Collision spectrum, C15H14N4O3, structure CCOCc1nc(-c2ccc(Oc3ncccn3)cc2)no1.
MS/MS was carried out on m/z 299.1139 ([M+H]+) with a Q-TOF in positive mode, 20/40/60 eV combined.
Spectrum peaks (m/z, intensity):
155.061 337 = C10H7N2+
170.072 85
171.056 79 = C10H7N2O+
198.067 303
213.077 70 = C11H9N4O+
214.064 58
299.114 999 = C15H15N4O3+
CCS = 182.1
